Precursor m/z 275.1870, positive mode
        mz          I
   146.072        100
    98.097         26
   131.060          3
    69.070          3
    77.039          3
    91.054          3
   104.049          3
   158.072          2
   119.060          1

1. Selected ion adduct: [M+H]+
2. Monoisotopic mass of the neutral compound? 274.1794
3. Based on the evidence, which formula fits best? C15H22N4O
4. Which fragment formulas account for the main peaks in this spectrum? 146.072 C8H8N3+, 98.097 C6H12N+, 77.039 C6H5+, 69.070 C5H9+
5. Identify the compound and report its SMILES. CCC(C)(CNCc1nncn1-c1ccccc1)OC
6. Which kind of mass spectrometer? Bruker timsTOF Pro 2
7. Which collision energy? 40 eV
8. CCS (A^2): 165.3
